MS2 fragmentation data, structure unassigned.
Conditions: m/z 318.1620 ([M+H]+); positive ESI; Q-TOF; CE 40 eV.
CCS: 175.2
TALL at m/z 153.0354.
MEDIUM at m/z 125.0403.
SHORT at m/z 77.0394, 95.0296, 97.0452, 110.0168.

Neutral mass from [M+H]+: 318.1620 - 1.0073 = 317.1547 Da.
Accurate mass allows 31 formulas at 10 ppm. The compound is C17H20FN3O2 (+2.4 ppm, 9 rings plus double bonds).
MS2 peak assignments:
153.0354 C8H6FO2+, loss of C9H15N3
125.0403 C7H6FO+, loss of C10H15N3O
95.0296 C6H4F+, loss of C11H17N3O2
Substructure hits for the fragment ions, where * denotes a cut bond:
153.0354 *C(=O)c1ccc(F)c(OC)c1
125.0403 *c1ccc(F)c(OC)c1
95.0296 *c1ccc(F)c(*)c1
The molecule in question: 1-(4-fluoro-3-methoxybenzoyl)-4-[(1H-imidazol-2-yl)methyl]piperidine (C17H20FN3O2), SMILES COc1cc(C(=O)N2CCC(Cc3ncc[nH]3)CC2)ccc1F.
